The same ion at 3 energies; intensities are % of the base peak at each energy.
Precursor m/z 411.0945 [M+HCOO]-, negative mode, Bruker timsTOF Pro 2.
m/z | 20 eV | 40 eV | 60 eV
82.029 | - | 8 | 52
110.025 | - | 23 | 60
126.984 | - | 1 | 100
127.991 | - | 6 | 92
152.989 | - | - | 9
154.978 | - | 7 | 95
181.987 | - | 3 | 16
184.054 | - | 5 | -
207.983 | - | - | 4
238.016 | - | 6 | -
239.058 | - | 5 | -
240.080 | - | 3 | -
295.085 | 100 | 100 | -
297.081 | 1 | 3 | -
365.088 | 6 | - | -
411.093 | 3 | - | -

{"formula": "C15H18ClF3N2O3", "smiles": "CC(C)COc1ncc(C(=O)N2CCC(O)(C(F)(F)F)C2)cc1Cl"}
